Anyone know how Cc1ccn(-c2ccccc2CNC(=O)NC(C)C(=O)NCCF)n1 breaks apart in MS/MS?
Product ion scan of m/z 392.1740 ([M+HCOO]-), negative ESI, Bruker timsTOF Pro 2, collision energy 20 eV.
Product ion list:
dominant: 346.168 [C17H21FN5O2-] / 133.078 [C5H10FN2O-] / 283.120 [C15H15N4O2-] / 326.162 [C17H20N5O2-]
intermediate: 113.072 [C5H9N2O-]
minor: 159.057 [C6H8FN2O2-]
